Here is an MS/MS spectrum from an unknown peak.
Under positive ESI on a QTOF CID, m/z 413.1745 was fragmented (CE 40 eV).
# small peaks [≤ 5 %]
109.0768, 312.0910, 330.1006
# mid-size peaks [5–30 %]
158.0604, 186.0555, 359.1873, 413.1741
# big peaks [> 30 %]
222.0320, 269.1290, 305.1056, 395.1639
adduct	[M+H]+
formula	C22H25ClN4O2
smiles	Cc1cccc(NCC2CCCN2C(=O)c2ccc(Cl)c(N3CCCC3=O)c2)n1
